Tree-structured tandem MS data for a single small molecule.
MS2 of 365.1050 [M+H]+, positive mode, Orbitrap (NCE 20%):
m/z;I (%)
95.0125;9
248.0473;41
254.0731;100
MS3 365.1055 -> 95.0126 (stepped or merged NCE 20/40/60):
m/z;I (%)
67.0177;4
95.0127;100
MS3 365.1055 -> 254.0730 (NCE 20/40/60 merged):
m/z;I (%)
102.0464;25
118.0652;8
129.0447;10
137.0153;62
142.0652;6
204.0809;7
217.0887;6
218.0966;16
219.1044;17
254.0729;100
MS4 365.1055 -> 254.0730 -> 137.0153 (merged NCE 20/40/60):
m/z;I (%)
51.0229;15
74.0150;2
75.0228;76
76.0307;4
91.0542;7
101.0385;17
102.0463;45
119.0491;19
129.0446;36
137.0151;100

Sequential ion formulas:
C21H18ClN2O2+ -(C16H15ClN2)-> C5H3O2+
C21H18ClN2O2+ -(C5H5NO2)-> C16H13ClN+ -(C8H7N)-> C8H6Cl+
Question: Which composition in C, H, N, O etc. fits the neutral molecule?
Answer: C21H17ClN2O2
Question: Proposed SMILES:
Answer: c1ccoc1C(=O)NCC(c1ccccc1Cl)c1c[nH]c2ccccc12
Question: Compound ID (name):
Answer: N-[2-(2-chlorophenyl)-2-(1H-indol-3-yl)ethyl]furan-2-carboxamide
